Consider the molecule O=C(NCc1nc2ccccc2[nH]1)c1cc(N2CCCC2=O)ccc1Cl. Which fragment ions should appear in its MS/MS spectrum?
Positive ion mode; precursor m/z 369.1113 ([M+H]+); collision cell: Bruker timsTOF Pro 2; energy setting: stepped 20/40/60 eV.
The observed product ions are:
abundant (30-100%): 131.062 / 194.037 [C10H9ClNO+] / 222.032 [C11H9ClNO2+] / 369.112 [C19H18ClN4O2+]. less abundant (5-30%): 104.050 [C7H6N+] / 130.065 [C9H8N+] / 138.011 [C7H5ClN+] / 166.006 [C8H5ClNO+]. low abundance (0-5%): 77.039 [C6H5+] / 115.055 / 117.058 [C8H7N+] / 139.018 [C10H3O+].
